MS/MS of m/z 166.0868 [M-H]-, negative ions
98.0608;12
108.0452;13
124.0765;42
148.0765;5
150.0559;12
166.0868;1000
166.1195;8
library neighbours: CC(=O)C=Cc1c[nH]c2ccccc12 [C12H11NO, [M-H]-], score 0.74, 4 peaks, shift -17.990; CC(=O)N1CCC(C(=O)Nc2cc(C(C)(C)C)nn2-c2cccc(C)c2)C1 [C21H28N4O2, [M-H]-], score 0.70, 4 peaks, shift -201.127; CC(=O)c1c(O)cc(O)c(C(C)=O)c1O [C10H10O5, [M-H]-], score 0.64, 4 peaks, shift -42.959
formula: C9H13NO2
fragments: 124.0765 C7H10NO-
smiles: CC(=O)C1=C(C)NC(C)CC1=O
instrument: Orbitrap ID-X
collision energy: 20% (normalized)
